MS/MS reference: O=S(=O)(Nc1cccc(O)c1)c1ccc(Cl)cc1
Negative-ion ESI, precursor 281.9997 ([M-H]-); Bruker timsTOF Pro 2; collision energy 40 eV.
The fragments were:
|Ion m/z|Relative|Ion|
|---|---|---|
|107.038|57|C6H5NO-|
|108.045|100|C6H6NO-|
|111.001|19|C6H4Cl-|
|126.995|8||
|150.012|24||
|174.963|19|C6H4ClO2S-|
|218.039|15||
|282.000|9|C12H9ClNO3S-|
